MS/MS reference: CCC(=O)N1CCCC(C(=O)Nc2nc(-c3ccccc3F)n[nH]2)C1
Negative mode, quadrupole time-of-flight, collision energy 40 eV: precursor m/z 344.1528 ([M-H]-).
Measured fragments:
177.058 100 C8H6FN4-
271.100 13 C14H12FN4O-
203.038 12 C9H4FN4O-
288.128 3 C14H15FN5O-
344.153 2 C17H19FN5O2-
259.101 2 C13H12FN4O-
CCS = 189.1
